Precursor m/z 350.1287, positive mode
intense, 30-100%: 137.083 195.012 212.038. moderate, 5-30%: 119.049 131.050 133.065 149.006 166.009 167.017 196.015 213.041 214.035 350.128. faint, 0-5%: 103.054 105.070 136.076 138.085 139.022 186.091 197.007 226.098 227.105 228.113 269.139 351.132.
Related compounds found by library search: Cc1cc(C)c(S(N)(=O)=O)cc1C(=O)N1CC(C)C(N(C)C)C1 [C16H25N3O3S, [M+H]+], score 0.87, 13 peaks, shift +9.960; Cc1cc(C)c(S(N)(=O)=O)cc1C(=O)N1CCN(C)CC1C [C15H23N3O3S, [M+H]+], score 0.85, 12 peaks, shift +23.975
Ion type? [M+H]+
MONOISOTOPIC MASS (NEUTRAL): 349.1209
Molecular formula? C15H19N5O3S
Product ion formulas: 212.038 C9H10NO3S+; 195.012 C9H7O3S+; 167.017 C8H7O2S+; 149.006 C8H5OS+; 137.083 C6H9N4+; 133.065 C9H9O+; 131.050 C9H7O+; 103.054 C8H7+
Elucidated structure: Cc1cc(C(=O)N2CCn3c(C)nnc3C2)cc(S(N)(=O)=O)c1C
Title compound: 2,3-dimethyl-5-{3-methyl-5H,6H,7H,8H-[1,2,4]triazolo[4,3-a]pyrazine-7-carbonyl}benzene-1-sulfonamide
Instrument: Bruker timsTOF Pro 2
Which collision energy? 40 eV
Collision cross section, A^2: 182.6
